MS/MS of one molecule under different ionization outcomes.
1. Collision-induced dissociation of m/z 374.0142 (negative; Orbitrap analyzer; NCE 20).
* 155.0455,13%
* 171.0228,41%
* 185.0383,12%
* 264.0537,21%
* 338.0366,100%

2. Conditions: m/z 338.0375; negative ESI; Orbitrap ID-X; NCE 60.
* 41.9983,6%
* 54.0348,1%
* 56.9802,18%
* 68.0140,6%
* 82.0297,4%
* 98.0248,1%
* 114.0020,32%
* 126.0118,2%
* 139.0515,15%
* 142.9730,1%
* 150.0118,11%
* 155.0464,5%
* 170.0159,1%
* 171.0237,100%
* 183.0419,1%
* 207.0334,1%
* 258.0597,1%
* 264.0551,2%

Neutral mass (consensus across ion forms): 339.0448 from 374.0142 as [M+Cl]-, 339.0448 from 338.0375 as [M-H]-
Q: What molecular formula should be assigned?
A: C14H14ClN3O3S
Q: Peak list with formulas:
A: from the [M+Cl]- precursor, 338.0366 C14H13ClN3O3S-; 185.0383 C7H9N2O2S-; 171.0228 C6H7N2O2S-
Q: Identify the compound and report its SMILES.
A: n1(C)c(=O)cc(SCC(=O)Nc2ccc(Cl)cc2)n(C)c1=O
